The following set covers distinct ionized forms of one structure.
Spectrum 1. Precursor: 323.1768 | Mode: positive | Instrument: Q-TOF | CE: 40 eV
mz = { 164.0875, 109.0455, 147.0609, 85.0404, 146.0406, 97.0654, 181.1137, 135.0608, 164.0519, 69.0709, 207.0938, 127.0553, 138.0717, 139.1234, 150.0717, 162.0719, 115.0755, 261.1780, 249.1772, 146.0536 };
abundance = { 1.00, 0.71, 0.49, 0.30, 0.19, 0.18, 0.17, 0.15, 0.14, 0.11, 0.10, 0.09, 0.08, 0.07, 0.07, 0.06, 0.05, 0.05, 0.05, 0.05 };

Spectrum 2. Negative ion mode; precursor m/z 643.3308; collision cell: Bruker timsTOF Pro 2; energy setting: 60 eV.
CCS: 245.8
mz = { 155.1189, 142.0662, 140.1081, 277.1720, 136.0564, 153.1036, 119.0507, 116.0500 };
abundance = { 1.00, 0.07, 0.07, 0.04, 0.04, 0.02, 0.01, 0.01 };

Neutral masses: 322.1695 from 323.1768 as [M+H]+; 322.1690 from 643.3308 as [2M-H]-.
FORMULA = C17H23FN2O3
FRAGMENTS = from the [M+H]+ precursor, 164.0875 C10H11FN+, 147.0609 C10H8F+, 146.0406 C9H5FN+, 109.0455 C7H6F+, 85.0404 C3H5N2O+
SMILES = CCC(CC)(C(=O)O)C(=O)N1CC(N)C(c2ccccc2F)C1
NAME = rac-2-[(3R,4S)-3-amino-4-(2-fluorophenyl)pyrrolidine-1-carbonyl]-2-ethylbutanoic acid
